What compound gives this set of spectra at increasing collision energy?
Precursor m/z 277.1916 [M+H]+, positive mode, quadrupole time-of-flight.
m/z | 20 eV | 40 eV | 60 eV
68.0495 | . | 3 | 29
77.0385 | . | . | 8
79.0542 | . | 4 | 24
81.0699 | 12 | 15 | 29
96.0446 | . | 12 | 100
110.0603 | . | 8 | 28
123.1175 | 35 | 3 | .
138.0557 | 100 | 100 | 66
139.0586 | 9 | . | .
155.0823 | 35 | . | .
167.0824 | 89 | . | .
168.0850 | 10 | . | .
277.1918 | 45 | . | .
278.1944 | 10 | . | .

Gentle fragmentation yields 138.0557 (C7H8NO2+) as the main ion, while stronger fragmentation makes 96.0446 (C5H6NO+) the main ion.
Question: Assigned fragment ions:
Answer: 167.0824 C8H11N2O2+; 155.0823 C7H11N2O2+; 138.0557 C7H8NO2+; 123.1175 C9H15+; 110.0603 C6H8NO+; 96.0446 C5H6NO+; 81.0699 C6H9+; 79.0542 C6H7+
Question: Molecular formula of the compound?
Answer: C16H24N2O2
Question: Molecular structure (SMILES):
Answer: CCc1nc(C(=O)N2CC3(CCC3)C2C(C)C)c(C)o1
Question: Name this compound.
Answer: 2-(2-ethyl-5-methyl-1,3-oxazole-4-carbonyl)-1-(propan-2-yl)-2-azaspiro[3.3]heptane
